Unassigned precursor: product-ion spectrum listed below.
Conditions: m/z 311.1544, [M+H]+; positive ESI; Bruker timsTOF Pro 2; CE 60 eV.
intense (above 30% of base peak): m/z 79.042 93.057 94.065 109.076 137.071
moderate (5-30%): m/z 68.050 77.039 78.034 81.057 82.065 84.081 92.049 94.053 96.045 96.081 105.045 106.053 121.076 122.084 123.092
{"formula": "C14H22N4O2S", "smiles": "O=S(=O)(c1ccc(N(C)C)nc1)N1CCCC2CNCC21", "name": "5-[(4aS,7aS)-octahydro-1H-pyrrolo[3,4-b]pyridine-1-sulfonyl]-N,N-dimethylpyridin-2-amine"}
